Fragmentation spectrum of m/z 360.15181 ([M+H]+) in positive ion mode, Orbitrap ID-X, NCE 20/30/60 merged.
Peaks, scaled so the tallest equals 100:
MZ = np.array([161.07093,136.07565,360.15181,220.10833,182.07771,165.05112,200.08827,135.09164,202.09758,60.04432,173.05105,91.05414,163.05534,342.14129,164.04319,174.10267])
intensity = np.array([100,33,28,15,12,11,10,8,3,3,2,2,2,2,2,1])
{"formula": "C19H19F2N3O2", "smiles": "O=C(Nc1ccc2c(n1)CCC2)N1CC(O)CC1c1ccc(F)c(F)c1"}
